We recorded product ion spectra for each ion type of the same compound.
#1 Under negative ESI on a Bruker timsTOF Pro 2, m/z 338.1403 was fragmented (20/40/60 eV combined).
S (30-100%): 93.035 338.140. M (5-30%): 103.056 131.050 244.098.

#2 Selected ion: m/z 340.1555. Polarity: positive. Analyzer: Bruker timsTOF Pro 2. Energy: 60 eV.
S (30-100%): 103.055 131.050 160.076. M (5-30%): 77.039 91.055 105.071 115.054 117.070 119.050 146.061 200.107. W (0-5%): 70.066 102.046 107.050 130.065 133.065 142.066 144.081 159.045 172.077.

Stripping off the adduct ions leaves 339.1476 from 338.1403 as [M-H]-; 339.1482 from 340.1555 as [M+H]+.
Formula: C20H21NO4
Fragments: from the [M+H]+ precursor, 160.076 C10H10NO+, 131.050 C9H7O+, 103.055 C8H7+, 91.055 C7H7+, 77.039 C6H5+
Smiles: O=C(O)c1ccccc1CCC(=O)N1CCC(Oc2ccccc2)C1
